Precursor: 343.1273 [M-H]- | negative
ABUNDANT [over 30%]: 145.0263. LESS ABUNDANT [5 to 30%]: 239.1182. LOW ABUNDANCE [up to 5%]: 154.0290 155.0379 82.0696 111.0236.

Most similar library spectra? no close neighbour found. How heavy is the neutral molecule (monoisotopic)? 344.1348. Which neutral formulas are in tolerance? C16H19F3N2O3 (-0.6 ppm), C16H22F2N2O2S (-7.1 ppm), C18H26ClFOS (-9.1 ppm); 70 CHNOPSFCl formulas within 10 ppm. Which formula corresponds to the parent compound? C16H19F3N2O3. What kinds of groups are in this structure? carboxylic acid, amide, tertiary amine, benzene ring, piperidine, trifluoromethyl. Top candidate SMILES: CN(CC(=O)O)C1CCN(C(=O)c2cccc(C(F)(F)F)c2)CC1. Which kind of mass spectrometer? Bruker timsTOF Pro 2. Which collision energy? 60 eV. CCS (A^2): 184.4.
